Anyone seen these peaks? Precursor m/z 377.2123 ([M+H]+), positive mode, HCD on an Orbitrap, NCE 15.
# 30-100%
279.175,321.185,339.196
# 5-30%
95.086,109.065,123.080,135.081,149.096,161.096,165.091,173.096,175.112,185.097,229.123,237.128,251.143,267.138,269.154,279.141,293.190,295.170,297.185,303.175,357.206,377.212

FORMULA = C22H29FO4
RDBE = 8
CLASS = Pregnane steroids
SMILES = CC(=O)C1(O)CCC2C3CC(C)C4=CC(=O)C=CC4(C)C3(F)C(O)CC21C
NAME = fluorometholone
